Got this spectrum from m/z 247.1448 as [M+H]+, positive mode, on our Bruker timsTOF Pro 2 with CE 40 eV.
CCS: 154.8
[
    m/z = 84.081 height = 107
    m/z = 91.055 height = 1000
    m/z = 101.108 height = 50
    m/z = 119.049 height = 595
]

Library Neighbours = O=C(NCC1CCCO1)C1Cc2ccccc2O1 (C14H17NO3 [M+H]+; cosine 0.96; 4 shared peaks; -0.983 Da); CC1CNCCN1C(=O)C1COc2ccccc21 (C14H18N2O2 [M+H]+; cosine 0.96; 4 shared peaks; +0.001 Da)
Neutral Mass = 246.1368
Formula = C14H18N2O2
Diagnostic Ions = 91.055 = benzyl/tropylium
Rdbe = 7
Smiles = C(=O)(C1COc2ccccc21)N1CCC(CN)C1
